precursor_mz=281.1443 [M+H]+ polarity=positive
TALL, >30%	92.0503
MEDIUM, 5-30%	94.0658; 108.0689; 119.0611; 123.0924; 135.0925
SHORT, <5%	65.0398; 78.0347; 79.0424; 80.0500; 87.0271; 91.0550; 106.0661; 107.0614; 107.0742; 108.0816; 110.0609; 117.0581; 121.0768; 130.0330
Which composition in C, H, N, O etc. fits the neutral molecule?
C13H20N4OS
Structure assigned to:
N-{[2-(dimethylamino)pyridin-3-yl]methyl}thiomorpholine-4-carboxamide
Structural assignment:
CN(C)c1ncccc1CNC(=O)N1CCSCC1
Which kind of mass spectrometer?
Bruker timsTOF Pro 2
Energy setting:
60 eV
CCS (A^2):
167.2
